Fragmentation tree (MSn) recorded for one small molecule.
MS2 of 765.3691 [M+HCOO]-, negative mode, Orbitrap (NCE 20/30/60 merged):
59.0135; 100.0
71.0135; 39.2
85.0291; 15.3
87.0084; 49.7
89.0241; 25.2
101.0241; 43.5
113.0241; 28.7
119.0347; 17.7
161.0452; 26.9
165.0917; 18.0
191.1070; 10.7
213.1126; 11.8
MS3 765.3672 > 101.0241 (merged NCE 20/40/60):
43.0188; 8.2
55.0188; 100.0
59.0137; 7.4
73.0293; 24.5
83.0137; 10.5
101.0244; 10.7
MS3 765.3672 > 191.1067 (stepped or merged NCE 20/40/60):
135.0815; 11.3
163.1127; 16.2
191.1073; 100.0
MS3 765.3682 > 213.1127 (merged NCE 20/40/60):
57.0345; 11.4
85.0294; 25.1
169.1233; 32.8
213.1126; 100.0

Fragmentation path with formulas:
C39H57O15- -(C35H52O12)-> C4H5O3-
C39H57O15- -(C27H42O13)-> C12H15O2-
C39H57O15- -(C28H40O11)-> C11H17O4-
What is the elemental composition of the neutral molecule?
C38H56O13
Biosynthetic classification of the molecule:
Terpenoids / Triterpenoids
Predicted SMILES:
CC(=O)OC(C)(C)C=CC(=O)C(C)(O)C1C(O)CC2(C)C3CC=C4C(CC(OC5OC(CO)C(O)C(O)C5O)C(=O)C4(C)C)C3(C)C(=O)CC12C
Compound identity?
Arvenin I
